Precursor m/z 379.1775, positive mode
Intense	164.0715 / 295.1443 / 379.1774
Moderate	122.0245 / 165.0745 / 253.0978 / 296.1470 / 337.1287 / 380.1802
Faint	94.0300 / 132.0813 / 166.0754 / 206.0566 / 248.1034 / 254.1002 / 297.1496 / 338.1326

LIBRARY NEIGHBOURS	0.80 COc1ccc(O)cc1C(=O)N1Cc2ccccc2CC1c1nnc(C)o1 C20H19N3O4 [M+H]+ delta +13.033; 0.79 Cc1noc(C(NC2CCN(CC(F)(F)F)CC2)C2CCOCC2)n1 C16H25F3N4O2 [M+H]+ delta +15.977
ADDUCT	[M+H]+
CANDIDATE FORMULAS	C18H31FO3S2 (+0.9 ppm), C15H27ClF4N2O2 (+1.3 ppm), C10H27FN6O6S (+1.4 ppm), C21H22N4O3 (+2.7 ppm), C12H29Cl2FN6O2 (-2.9 ppm); 85 CHNOPSFCl formulas within 10 ppm
FORMULA	C21H22N4O3
FRAGMENTS	337.1287 C18H17N4O3+; 295.1443 C18H19N2O2+; 253.0978 C15H13N2O2+; 164.0715 C9H10NO2+; 122.0245 C6H4NO2+
GROUPS	amide; benzene ring; pyridine
NAME	3-(5-methyl-1,3,4-oxadiazol-2-yl)-2-[5-(propan-2-yloxy)pyridine-3-carbonyl]-1,2,3,4-tetrahydroisoquinoline
SMILES	Cc1nnc(C2Cc3ccccc3CN2C(=O)c2cncc(OC(C)C)c2)o1
INSTRUMENT	Bruker timsTOF Pro 2
COLLISION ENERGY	20 eV
CCS	195.9
